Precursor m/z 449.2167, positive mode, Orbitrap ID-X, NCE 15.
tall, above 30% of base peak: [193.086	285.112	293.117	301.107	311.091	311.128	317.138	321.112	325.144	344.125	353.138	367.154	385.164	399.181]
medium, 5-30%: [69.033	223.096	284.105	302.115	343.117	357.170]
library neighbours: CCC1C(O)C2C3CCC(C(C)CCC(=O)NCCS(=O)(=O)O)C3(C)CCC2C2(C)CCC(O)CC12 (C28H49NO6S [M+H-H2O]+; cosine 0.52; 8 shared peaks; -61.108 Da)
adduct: [M+H]+
neutral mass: 448.2097
formula: C24H32O8
fragments: 385.164 C22H25O6+, 353.138 C21H21O5+, 285.112 C17H17O4+
class: Organooxygen compounds
smiles: C=CCC1=CC2(OC)C(=O)C(OC)(OC)C1C1C(OC)(OC)C(=O)C(OC)=CC12CC=C
name: Asatone
main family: Aristolochiaceae
